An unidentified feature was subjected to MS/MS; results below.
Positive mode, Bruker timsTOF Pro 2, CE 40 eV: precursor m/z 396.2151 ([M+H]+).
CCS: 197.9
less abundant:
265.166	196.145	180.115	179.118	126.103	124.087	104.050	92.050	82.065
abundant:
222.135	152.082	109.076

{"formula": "C20H25N7O2", "name": "2-(5-phenyl-2H-1,2,3,4-tetrazol-2-yl)-1-{4-[5-(propan-2-yl)-1,2,4-oxadiazol-3-yl]piperidin-1-yl}propan-1-one", "smiles": "CC(C)c1nc(C2CCN(C(=O)C(C)n3nnc(-c4ccccc4)n3)CC2)no1"}
